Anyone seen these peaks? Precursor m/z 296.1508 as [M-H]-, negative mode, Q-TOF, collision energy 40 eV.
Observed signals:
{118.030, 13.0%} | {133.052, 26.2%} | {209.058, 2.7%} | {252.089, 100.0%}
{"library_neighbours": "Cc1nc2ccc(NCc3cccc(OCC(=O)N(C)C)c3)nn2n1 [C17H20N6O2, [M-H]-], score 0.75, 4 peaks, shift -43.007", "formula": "C16H19N5O", "precursor_ion": "C16H18N5O-", "smiles": "CCC(Nc1ccc2nnc(C)n2n1)c1ccc(OC)cc1"}
